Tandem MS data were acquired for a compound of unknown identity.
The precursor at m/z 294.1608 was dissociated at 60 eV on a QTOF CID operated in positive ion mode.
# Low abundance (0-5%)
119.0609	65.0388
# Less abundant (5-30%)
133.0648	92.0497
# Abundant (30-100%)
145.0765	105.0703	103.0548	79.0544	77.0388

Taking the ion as [M+H]+, the neutral mass is 294.1608 - 1.0073 = 293.1535 Da.
We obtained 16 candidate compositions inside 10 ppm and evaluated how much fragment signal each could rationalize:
C15H20FN3O2 -1.5 ppm, 100%
C18H19N3O +2.4 ppm, 100%
C15H23N3OS -9.1 ppm, 100%
Candidate C18H19N3O preferred (+2.4 ppm, RDBE 11); candidates such as C15H20FN3O2 achieve the same coverage only with more heteroatom kinds.
My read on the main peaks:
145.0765 C9H9N2+, loss of C9H11NO
133.0648 C9H9O+, loss of C9H11N3
119.0609 C7H7N2+, loss of C11H13NO
105.0703 C8H9+, loss of C10H11N3O
103.0548 C8H7+, loss of C10H13N3O
77.0388 C6H5+, loss of C12H15N3O; phenyl
The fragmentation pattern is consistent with Cc1ccc(C)c(C(=O)NCCc2nc3ccccc3[nH]2)c1, formula C18H19N3O.
A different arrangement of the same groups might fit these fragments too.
